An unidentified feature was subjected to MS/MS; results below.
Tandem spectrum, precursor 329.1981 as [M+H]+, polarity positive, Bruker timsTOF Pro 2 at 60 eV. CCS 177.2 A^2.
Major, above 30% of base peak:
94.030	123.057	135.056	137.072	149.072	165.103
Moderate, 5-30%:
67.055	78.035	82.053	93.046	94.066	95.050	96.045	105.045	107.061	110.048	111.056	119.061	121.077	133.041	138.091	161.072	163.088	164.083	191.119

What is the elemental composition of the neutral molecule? C18H24N4O2. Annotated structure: CCOc1cccc(N2CCN(C(=O)C3(C#N)CCCC3)CC2)n1.
